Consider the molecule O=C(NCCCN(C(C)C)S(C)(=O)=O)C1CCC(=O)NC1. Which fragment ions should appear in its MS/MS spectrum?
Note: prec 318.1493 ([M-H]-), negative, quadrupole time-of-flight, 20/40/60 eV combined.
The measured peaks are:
- strong (>30%): 136.0437 [C4H10NO2S-] 240.1721 [C12H22N3O2-]
- medium (5-30%): 105.9979 [C2H4NO2S-] 169.1336 [C9H17N2O-] 276.1045 [C10H18N3O4S-] 318.1501 [C13H24N3O4S-]
- weak (<5%): 63.9631 [O2S-] 78.9852 [CH3O2S-] 121.0190 [C3H7NO2S-] 211.1453 [C11H19N2O2-] 211.1509 276.0974
CCS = 176.5
